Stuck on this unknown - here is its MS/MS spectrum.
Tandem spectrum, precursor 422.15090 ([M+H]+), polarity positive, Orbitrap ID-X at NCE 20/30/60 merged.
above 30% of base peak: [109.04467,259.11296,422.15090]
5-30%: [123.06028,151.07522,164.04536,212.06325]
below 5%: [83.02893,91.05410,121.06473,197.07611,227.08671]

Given [M+H]+, one obtains M = 422.15090 - 1.0073 = 421.1436 Da.
91 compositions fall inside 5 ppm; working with C23H20FN3O4 (-0.4 ppm; RDBE 15).
Top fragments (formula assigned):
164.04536 C7H6N3O2+, loss of C16H15FO2
151.07522 C9H11O2+, loss of C14H10FN3O2
109.04467 C7H6F+, loss of C16H15N3O4; fluorobenzyl
91.05410 C7H7+, loss of C16H14FN3O4; benzyl/tropylium
Annotated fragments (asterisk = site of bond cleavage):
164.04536 *n1c(=O)c2ncccc2n(*)c1=O
151.07522 *Cc1cc(OC)cc(OC)c1
109.04467 *Cc1ccc(F)cc1
91.05410 *Cc1ccc(*)cc1
This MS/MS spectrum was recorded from COc1cc(Cn2c(=O)n(Cc3ccc(F)cc3)c(=O)c3ncccc32)cc(OC)c1, which has the formula C23H20FN3O4.
